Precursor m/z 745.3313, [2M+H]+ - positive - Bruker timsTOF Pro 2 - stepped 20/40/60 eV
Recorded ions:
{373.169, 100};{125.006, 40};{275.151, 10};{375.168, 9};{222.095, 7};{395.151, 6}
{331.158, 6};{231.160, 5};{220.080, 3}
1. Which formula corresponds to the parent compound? C19H24N4O2S
2. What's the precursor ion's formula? C38H49N8O4S2+
3. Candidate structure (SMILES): CC(=O)N(Cc1cncnc1)C1CCCN(C(=O)c2sccc2C)CC1
